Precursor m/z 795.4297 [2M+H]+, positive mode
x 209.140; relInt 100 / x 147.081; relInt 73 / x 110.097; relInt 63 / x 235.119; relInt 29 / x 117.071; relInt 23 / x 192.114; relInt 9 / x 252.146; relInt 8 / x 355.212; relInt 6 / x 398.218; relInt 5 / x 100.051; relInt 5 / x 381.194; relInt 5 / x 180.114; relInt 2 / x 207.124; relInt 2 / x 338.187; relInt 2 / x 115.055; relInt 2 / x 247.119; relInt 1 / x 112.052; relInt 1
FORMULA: C21H27N5O3
FRAGMENTS: 398.218 C21H28N5O3+; 252.146 C11H18N5O2+; 235.119 C11H15N4O2+; 209.140 C10H17N4O+; 192.114 C10H14N3O+; 147.081 C10H11O+; 117.071 C9H9+; 110.097 C7H12N+
GROUPS: urea; benzene ring; pyrrolidine
SMILES: Cn1c(C2C(C3CC3)CCN2C(=O)NCc2cccc3c2CCOC3)n[nH]c1=O
INSTRUMENT: Bruker timsTOF Pro 2
COLLISION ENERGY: 60 eV
CCS: 267.2
